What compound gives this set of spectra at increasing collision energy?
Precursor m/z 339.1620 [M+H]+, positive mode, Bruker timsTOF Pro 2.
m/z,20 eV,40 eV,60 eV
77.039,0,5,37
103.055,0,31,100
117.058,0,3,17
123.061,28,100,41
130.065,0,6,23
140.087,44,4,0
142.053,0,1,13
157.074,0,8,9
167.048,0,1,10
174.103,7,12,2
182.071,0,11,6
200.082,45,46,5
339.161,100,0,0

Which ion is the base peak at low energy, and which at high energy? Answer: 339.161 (C19H20FN4O+) and 103.055 (C8H7+), respectively.
FRAGMENTS: 200.082 C11H10N3O+; 182.071 C11H8N3+; 174.103 C10H12N3+; 142.053 C9H6N2+; 140.087 C8H11FN+; 130.065 C9H8N+; 123.061 C8H8F+; 103.055 C8H7+
FORMULA: C19H19FN4O
SMILES: Cn1cc(-c2ccccc2)c(NC(=O)NCCc2cccc(F)c2)n1
